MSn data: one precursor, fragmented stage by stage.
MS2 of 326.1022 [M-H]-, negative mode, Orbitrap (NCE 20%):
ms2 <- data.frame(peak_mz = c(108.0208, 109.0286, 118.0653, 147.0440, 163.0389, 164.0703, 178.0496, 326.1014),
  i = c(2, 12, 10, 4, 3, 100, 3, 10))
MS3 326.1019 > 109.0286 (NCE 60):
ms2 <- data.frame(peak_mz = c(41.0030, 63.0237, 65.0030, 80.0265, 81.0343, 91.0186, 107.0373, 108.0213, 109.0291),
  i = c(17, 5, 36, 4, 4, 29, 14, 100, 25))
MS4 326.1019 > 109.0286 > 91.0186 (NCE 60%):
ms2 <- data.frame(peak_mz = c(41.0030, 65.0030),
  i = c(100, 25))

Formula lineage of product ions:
C18H16NO5- -(C12H11NO3)-> C6H5O2- -(H2O)-> C6H3O-
1. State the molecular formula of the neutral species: C18H17NO5
2. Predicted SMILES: O=C(O)C(Cc1ccccc1)NC(=O)C1COc2ccccc2O1
